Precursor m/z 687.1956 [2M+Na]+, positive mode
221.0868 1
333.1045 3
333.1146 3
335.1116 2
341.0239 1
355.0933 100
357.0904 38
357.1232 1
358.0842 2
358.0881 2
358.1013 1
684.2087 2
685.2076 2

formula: C16H17ClN4O2
rdbe: 10
instrument: Bruker timsTOF Pro 2
collision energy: 20/40/60 eV combined
ccs: 238.9
